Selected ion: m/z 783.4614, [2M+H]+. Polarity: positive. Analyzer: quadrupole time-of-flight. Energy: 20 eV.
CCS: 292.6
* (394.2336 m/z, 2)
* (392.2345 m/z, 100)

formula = C24H29N3O2
